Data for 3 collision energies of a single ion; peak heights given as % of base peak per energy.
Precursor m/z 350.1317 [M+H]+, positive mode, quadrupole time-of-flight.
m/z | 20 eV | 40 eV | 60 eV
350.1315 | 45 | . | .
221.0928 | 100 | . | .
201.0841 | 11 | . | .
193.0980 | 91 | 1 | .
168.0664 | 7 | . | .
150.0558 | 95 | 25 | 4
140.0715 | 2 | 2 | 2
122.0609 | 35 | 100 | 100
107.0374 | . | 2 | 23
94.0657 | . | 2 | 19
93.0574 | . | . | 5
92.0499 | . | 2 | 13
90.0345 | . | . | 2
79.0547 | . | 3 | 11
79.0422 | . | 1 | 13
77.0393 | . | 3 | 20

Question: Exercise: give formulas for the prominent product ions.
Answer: 221.0928 C11H13N2O3+, 201.0841 C9H11F2N2O+, 94.0657 C6H8N+, 92.0499 C6H6N+
Question: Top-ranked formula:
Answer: C17H17F2N3O3
Question: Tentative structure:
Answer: COc1cccc(CC(=O)N(C)CC(=O)Nc2cc(F)cc(F)c2)n1
